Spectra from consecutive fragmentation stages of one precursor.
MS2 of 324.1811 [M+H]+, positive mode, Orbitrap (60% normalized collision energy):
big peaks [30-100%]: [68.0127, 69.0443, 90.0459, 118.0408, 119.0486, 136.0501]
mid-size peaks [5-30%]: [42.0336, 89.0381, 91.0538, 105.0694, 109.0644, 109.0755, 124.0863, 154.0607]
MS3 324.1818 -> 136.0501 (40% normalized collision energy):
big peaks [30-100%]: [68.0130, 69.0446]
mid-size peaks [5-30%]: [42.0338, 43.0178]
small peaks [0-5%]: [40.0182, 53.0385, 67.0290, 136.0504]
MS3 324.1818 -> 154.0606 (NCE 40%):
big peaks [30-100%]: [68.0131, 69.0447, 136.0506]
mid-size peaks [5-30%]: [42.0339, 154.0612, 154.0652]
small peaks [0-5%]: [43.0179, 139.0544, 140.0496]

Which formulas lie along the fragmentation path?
C18H22N5O+ -(C12H16N2)-> C6H6N3O+
Based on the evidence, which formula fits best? C18H21N5O. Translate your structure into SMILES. C(c1cccc(C(=O)Nc2c(C)n[nH]c2C)c1)n1nc(C)cc1C.
